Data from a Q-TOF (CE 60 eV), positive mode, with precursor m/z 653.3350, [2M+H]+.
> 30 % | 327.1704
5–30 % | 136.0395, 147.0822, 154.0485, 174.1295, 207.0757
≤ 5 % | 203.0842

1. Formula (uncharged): C19H22N2O3
2. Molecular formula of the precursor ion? C38H45N4O6+
3. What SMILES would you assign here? CCc1ccc(C2CN(C(=O)c3ccn(C)c(=O)c3)CCO2)cc1
